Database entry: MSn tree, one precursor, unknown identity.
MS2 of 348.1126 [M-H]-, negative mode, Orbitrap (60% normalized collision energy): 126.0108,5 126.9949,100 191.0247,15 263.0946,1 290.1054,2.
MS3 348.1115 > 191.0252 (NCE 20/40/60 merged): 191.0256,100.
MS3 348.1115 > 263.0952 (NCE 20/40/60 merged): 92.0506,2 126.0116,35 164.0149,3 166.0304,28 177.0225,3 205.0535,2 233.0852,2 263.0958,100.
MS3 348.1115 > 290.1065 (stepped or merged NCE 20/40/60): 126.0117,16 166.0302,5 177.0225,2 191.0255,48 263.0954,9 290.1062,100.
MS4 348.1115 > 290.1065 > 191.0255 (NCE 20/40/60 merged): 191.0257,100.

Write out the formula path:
C17H19ClN3O3- -(C2H2O2)-> C15H17ClN3O-
What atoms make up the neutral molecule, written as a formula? C17H20ClN3O3. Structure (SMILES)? O(CC(=O)Nc1cnn(CC2CCOCC2)c1)c1ccc(Cl)cc1.
